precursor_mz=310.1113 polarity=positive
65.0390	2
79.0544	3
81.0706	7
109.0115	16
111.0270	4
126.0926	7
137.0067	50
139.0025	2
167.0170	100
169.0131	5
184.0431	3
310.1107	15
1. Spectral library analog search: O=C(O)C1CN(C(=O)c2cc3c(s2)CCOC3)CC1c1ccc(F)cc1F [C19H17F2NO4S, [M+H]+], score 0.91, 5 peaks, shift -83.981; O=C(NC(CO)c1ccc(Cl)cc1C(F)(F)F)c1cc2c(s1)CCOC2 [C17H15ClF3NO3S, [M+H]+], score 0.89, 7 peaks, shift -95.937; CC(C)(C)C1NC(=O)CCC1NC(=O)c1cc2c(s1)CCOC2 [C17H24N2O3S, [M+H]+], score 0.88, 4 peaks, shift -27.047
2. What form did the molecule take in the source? [M+H]+
3. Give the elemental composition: C15H19NO4S
4. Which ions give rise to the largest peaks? 167.0170 C8H7O2S+; 137.0067 C7H5OS+; 126.0926 C7H12NO+; 111.0270 C6H7S+; 109.0115 C6H5S+; 81.0706 C6H9+
5. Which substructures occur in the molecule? carboxylic acid; amide; thiophene
6. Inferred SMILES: O=C(NC1CCC(C(=O)O)CC1)c1cc2c(s1)CCOC2
7. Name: 4-{4H,6H,7H-thieno[3,2-c]pyran-2-amido}cyclohexane-1-carboxylic acid
8. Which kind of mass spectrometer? Bruker timsTOF Pro 2
9. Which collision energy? stepped 20/40/60 eV
10. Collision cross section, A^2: 172.8
